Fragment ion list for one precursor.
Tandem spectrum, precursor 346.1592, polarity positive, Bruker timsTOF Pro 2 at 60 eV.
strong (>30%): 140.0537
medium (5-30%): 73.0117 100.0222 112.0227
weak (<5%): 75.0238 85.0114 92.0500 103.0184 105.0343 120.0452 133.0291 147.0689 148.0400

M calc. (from [M+H]+): 346.1592 - 1.0073 = 345.1519 Da
Formula: C18H23N3O2S, +2.4 ppm, RDBE 9 (one of 58 candidates at 10 ppm).
With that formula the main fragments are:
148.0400 C8H6NO2+, loss of C10H18N2S
140.0537 C7H10NS+, loss of C11H14N2O2
133.0291 C8H5O2+, loss of C10H19N3S
100.0222 C4H6NS+, loss of C14H18N2O2
Rough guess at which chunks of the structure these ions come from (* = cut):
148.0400 *NC(=O)c1cccc(C(*)=O)c1
140.0537 *C(C)(C)c1ncc(C)s1
133.0291 *C(=O)c1cccc(C(*)=O)c1
100.0222 *c1ncc(C)s1
We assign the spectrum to N1-ethyl-N1-methyl-N3-[2-(5-methyl-1,3-thiazol-2-yl)propan-2-yl]benzene-1,3-dicarboxamide, formula C18H23N3O2S, SMILES CCN(C)C(=O)c1cccc(C(=O)NC(C)(C)c2ncc(C)s2)c1.
